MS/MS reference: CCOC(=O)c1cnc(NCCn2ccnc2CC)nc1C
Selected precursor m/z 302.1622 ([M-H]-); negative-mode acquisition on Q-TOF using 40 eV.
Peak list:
80.037 73; 95.062 999; 107.049 93; 108.057 30
180.078 121
Ion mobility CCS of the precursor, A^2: 179.7
